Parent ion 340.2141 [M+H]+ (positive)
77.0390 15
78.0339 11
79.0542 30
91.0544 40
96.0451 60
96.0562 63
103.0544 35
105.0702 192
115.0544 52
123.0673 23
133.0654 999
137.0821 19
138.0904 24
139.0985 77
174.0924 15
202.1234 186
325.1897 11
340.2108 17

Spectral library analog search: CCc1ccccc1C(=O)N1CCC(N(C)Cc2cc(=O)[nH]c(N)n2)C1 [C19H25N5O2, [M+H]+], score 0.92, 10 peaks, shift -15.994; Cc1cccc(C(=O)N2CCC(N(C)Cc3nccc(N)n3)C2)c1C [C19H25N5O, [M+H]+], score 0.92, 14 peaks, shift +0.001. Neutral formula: C19H25N5O. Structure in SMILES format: C1CN(C(=O)c2ccccc2CC)CC1N(C)Cc1nccc(N)n1. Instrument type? Bruker timsTOF Pro 2. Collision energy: 40 eV. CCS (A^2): 179.1.
